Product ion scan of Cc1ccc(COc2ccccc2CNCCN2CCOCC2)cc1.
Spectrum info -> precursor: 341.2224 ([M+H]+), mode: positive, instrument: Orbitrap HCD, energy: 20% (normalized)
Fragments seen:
      m/z Intensity       Ion
 341.2218        53 C21H29N2O2+
 254.1536        11 C17H20NO+
 235.1804         7 C14H23N2O+
 211.1115        65  C15H15O+
 150.0910         3  C9H12NO+
 148.1116         2  C10H14N+
 143.1176        14 C7H15N2O+
 131.1176         9 C6H15N2O+
 129.1020         3 C6H13N2O+
 114.0910        60  C6H12NO+
 105.0696       100     C8H9+
  58.0649         3    C3H8N+
